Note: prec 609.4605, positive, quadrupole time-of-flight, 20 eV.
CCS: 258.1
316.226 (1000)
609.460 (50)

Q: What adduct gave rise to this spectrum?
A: [2M+Na]+
Q: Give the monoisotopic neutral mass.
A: 293.2355
Q: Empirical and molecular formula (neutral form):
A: C18H31NO2
Q: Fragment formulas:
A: 316.226 C18H31NNaO2+
